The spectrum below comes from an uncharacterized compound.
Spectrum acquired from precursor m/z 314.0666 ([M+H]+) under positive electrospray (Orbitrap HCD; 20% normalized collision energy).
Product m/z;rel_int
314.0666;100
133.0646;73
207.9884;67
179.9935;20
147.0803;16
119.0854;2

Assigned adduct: [M+H]+. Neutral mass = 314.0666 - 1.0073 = 313.0593 Da.
28 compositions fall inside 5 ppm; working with C17H15NOS2 (-0.6 ppm; RDBE 11).
Explaining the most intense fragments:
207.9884 C9H6NOS2+, loss of C8H10
179.9935 C8H6NS2+, loss of C9H10O
147.0803 C10H11O+, loss of C7H5NS2
133.0646 C9H9O+, loss of C8H7NS2
Answer: C17H15NOS2, Cc1ccc(C(=O)CSc2nc3ccccc3s2)c(C)c1
